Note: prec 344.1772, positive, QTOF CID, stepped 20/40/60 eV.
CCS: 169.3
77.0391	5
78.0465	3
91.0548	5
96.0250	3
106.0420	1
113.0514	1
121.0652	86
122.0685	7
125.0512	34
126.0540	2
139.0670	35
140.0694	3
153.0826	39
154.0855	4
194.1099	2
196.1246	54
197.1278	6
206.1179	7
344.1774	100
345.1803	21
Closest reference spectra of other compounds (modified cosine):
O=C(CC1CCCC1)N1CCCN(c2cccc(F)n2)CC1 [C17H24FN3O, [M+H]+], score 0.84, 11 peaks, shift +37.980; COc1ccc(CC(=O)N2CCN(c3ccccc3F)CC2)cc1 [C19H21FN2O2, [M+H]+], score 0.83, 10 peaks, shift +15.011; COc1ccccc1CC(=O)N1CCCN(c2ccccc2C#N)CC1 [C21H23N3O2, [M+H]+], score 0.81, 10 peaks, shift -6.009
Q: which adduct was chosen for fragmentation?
[M+H]+
Neutral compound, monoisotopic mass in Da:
343.1696
Molecular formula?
C19H22FN3O2
Are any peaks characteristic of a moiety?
121.0652 = methoxybenzyl; 91.0548 = benzyl/tropylium; 77.0391 = phenyl
Structural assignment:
COc1ccc(CC(=O)N2CCCN(c3ncccc3F)CC2)cc1
Chemical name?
1-[4-(3-fluoropyridin-2-yl)-1,4-diazepan-1-yl]-2-(4-methoxyphenyl)ethan-1-one
